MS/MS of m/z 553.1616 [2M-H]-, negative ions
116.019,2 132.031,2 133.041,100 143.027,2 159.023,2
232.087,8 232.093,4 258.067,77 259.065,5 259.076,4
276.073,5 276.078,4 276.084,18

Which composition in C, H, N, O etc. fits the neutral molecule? C16H11N3O2. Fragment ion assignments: 276.078 C16H10N3O2-; 258.067 C16H8N3O-; 232.087 C15H10N3-; 133.041 C7H5N2O-. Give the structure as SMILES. N#Cc1ccc(O)c(NC(=O)c2cccc3cc[nH]c23)c1. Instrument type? Bruker timsTOF Pro 2. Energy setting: 60 eV. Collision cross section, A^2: 228.9.
